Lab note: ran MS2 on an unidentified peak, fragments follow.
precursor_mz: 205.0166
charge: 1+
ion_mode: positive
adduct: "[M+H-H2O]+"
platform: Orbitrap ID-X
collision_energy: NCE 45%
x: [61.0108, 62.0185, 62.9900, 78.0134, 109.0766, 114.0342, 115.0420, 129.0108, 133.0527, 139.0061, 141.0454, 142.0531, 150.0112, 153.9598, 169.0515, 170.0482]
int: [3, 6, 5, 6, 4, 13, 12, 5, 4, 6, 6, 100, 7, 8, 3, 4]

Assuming [M+H-H2O]+, subtracting the adduct gives 205.0166 + 17.0033 = 222.0199 Da for the neutral.
Elemental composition C10H7ClN2O2 (+1.3 ppm, RDBE 8), picked from 9 formulas within 5 ppm.
Top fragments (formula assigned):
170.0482 C10H6N2O+, loss of a chlorine radical (Cl)
142.0531 C9H6N2+, loss of CClO
141.0454 C9H5N2+, loss of CHClO
Fragmentation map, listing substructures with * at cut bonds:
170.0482 *C(=O)c1ccn(-c2ccccc2*)n1
142.0531 *c1ccn(-c2ccccc2*)n1
141.0454 *c1ccn(-c2ccccc2*)n1
Everything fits O=C(O)c1ccn(-c2ccccc2Cl)n1, a C10H7ClN2O2 molecule.
